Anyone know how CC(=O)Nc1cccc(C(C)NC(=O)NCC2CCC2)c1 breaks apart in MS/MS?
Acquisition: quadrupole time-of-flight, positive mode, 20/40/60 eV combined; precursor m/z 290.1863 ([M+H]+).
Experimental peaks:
minor (below 5%): 91.0549 [C7H7+]	93.0705	94.0661 [C6H8N+]	119.0735 [C8H9N+]	144.0811 [C10H10N+]	290.1867 [C16H24N3O2+]
intermediate (5-30%): 69.0702 [C5H9+]	77.0389 [C6H5+]	93.0580 [C6H7N+]	103.0549 [C8H7+]	118.0655 [C8H8N+]	129.1032 [C6H13N2O+]
dominant (above 30% of base peak): 86.0968 [C5H12N+]	120.0816 [C8H10N+]	162.0923 [C10H12NO+]
Collision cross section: 168.8
